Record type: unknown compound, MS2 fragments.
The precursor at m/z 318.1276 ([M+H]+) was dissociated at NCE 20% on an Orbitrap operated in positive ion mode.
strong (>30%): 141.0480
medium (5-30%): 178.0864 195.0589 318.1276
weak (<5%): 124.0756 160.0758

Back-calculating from [M+H]+, 318.1276 - 1.0073 yields a neutral mass of 317.1203 Da.
5 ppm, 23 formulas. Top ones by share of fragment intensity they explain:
C16H19N3O2S +1.7 ppm, 100%
C13H20FN3O3S -1.9 ppm, 100%
C15H21ClFNO3 +2.9 ppm, 99%
C14H21FNO4P +3.5 ppm, 91%
Tied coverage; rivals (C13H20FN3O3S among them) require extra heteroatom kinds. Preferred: C16H19N3O2S, +1.7 ppm, RDBE 9.
With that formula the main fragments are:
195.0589 C9H11N2OS+, loss of C7H9NO
178.0864 C10H12NO2+, loss of C6H8N2S
141.0480 C6H9N2S+, loss of C10H11NO2
Fragment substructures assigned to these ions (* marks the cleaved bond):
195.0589 *C(=O)CCSc1nc(C)cc(C)n1
178.0864 *CCC(=O)Nc1ccccc1OC
141.0480 *Sc1nc(C)cc(C)n1
What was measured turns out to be COc1ccccc1NC(=O)CCSc1nc(C)cc(C)n1, i.e. C16H19N3O2S.
